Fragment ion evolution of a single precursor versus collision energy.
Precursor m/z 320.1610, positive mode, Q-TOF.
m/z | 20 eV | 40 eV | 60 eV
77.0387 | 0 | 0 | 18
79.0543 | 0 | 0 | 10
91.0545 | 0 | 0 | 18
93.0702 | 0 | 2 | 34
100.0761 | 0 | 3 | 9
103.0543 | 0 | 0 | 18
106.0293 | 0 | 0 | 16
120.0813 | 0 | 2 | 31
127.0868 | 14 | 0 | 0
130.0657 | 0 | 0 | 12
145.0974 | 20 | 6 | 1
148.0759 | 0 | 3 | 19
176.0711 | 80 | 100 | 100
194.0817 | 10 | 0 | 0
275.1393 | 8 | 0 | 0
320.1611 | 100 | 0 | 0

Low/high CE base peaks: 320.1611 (C16H22N3O4+) / 176.0711 (C10H10NO2+).
Adduct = [M+H]+
Formula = C16H21N3O4
Smiles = NC(=O)C1(O)CCCN(C(=O)c2cc3c([nH]c2=O)CCCC3)C1
Name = 3-hydroxy-1-(2-oxo-1,2,5,6,7,8-hexahydroquinoline-3-carbonyl)piperidine-3-carboxamide
